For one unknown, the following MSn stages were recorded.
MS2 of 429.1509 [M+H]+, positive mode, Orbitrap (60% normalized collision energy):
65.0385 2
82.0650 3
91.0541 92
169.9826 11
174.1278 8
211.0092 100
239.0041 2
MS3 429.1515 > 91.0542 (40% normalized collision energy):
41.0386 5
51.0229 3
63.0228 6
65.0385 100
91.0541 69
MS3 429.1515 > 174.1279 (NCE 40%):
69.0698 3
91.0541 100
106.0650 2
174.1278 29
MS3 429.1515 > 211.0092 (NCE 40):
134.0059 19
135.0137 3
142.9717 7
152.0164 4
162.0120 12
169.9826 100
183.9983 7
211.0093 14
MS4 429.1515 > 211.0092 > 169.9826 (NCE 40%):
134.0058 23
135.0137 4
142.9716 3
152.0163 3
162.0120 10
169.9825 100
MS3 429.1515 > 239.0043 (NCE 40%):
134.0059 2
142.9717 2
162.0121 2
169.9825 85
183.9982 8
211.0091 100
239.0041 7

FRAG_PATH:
C22H26ClN4OS+ -(C15H19ClN4OS)-> C7H7+
C22H26ClN4OS+ -(C10H10ClN3OS)-> C12H16N+
C22H26ClN4OS+ -(C13H18N2O)-> C9H8ClN2S+ -(C2H3N)-> C7H5ClNS+
C22H26ClN4OS+ -(C12H18N2)-> C10H8ClN2OS+
Formula: C22H25ClN4OS
Smiles: CN(CC(=O)NC1CCN(Cc2ccccc2)CC1)c1nc2c(Cl)cccc2s1
